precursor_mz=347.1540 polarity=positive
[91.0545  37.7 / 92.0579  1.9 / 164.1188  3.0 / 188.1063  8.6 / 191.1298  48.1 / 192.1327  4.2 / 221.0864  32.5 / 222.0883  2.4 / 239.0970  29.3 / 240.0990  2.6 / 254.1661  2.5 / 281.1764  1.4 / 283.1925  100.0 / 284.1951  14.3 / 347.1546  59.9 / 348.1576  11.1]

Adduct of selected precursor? [M+H]+. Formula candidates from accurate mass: C18H28Cl2O2 (+0.3 ppm), C17H22N4O2S (+1.1 ppm), C11H28Cl2N6S (-1.7 ppm), C12H28FN2O4PS (-7.0 ppm), C13H24F2O8 (+8.1 ppm); 68 CHNOPSFCl formulas within 10 ppm. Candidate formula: C17H22N4O2S. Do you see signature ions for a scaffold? 91.0545 = benzyl/tropylium. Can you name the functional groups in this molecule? sulfonamide, benzene ring, pyrrolidine. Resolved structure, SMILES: Cc1n[nH]c(C2CN(S(=O)(=O)Cc3ccccc3)CC2C2CC2)n1. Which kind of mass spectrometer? Bruker timsTOF Pro 2. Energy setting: 20 eV. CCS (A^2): 180.8.
